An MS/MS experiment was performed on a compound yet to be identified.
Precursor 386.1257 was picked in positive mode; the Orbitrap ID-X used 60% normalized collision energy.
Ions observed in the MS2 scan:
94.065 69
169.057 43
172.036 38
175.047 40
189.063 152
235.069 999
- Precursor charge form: [M+H]+
- Give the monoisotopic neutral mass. 385.1184
- Which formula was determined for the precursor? C16H19F3N5OS+
- List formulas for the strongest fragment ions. 235.069 C12H9F2N2O+, 189.063 C8H8F3N2+, 175.047 C7H6F3N2+, 172.036 C8H5F3N+, 169.057 C8H7F2N2+
- m/z 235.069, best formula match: C12H9F2N2O+
- Molecular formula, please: C16H18F3N5OS
- Structure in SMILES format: O=C(c1nc(C(F)(F)F)n2c1CCCC2)N1CCN(c2nccs2)CC1
